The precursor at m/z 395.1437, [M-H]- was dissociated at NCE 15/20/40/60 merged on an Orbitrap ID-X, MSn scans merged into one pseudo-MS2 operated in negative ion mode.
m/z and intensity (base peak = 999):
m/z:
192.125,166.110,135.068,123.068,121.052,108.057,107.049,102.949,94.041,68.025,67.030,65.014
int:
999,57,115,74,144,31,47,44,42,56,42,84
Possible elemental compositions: C22H24N2O3S (+0.5 ppm), C18H28F3O2PS (+2.5 ppm), C17H19F3N6O2 (-3.0 ppm), C9H21ClF4N10O (-3.7 ppm), C17H24F4N2O2S (+3.8 ppm); 70 CHNOPSFCl formulas within 5 ppm. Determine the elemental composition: C17H19F3N6O2. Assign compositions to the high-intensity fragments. 192.125 C9H14N5-; 166.110 C7H12N5-; 135.068 C6H7N4-; 123.068 C5H7N4-; 121.052 C5H5N4-. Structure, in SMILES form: N1(C)CCN(c2cc(NC(=O)Nc3ccc(OC(F)(F)F)cc3)ncn2)CC1.
